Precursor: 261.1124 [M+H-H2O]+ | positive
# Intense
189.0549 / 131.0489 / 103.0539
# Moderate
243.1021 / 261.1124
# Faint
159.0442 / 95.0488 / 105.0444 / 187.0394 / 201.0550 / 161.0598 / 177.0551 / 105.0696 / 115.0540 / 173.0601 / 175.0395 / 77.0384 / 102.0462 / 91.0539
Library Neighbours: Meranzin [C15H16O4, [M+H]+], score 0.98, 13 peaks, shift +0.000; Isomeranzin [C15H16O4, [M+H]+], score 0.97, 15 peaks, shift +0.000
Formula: C15H18O5
Precursor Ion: C15H17O4+
Fragments: 243.1021 C15H15O3+; 189.0549 C11H9O3+; 159.0442 C10H7O2+; 131.0489 C9H7O+; 103.0539 C8H7+
Class: Phenylpropanoids and polyketides / Coumarins and derivatives
Np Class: Shikimates and Phenylpropanoids; Coumarins; Simple coumarins
Name: Meranzin
Smiles: COc1ccc2ccc(=O)oc2c1CC(O)C(C)(C)O
Reported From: Murraya paniculata, Phebalium tuberculosum, Murraya gleniei and 5 more
Instrument: Orbitrap ID-X
Collision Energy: stepped or merged NCE 15/20/30/60
